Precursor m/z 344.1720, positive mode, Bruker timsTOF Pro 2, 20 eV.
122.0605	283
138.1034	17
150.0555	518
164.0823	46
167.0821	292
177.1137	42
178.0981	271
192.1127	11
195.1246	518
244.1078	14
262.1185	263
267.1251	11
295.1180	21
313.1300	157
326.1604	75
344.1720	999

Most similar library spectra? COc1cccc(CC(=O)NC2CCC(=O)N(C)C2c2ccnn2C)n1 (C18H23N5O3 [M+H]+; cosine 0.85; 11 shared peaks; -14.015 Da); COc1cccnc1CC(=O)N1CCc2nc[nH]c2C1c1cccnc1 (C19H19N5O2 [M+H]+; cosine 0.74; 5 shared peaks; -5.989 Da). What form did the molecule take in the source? [M+H]+. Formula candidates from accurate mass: C17H21N5O3 (+0.8 ppm), C17H29NO2S2 (+2.2 ppm), C14H22FN5O4 (-2.5 ppm); 42 CHNOPSFCl formulas within 10 ppm. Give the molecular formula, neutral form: C17H21N5O3. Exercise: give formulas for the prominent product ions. 195.1246 C9H15N4O+, 178.0981 C9H12N3O+, 167.0821 C8H11N2O2+, 150.0555 C8H8NO2+, 122.0605 C7H8NO+. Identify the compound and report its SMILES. COc1cccc(CC(=O)NC2CC(=O)N(C)C2c2ccnn2C)n1.
